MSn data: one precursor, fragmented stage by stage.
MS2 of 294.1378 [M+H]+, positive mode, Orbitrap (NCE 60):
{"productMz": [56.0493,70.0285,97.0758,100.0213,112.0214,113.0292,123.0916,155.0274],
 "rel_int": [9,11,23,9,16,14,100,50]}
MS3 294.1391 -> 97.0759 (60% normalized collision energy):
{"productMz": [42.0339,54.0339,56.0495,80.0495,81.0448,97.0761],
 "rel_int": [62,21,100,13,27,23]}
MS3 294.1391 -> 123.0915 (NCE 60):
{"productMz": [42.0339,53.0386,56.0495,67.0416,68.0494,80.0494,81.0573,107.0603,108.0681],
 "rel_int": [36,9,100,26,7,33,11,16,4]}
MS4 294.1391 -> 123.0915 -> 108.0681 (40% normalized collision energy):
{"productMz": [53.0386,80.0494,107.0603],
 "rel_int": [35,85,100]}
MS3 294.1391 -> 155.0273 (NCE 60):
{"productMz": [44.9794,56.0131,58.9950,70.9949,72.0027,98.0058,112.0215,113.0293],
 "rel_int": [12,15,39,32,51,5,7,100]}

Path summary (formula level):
C13H20N5OS+ -(C8H11N3OS)-> C5H9N2+
C13H20N5OS+ -(C6H9N3OS)-> C7H11N2+ -(CH3)-> C6H8N2+
C13H20N5OS+ -(C7H13N3)-> C6H7N2OS+
Q: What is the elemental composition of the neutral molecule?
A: C13H19N5OS
Q: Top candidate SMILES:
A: Cc1ncc(CNC(=O)NC(C)c2cnn(C)c2C)s1
